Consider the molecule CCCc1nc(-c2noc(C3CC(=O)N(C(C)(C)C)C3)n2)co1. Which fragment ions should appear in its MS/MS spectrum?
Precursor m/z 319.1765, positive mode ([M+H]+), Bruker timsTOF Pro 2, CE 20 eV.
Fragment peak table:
mz,intensity,formula
84.0446,3,C4H6NO+
112.0396,3,
124.0398,13,
139.0506,2,C6H7N2O2+
152.0825,14,C7H10N3O+
193.0723,2,C8H9N4O2+
263.1147,100,C12H15N4O3+
319.1770,3,C16H23N4O3+
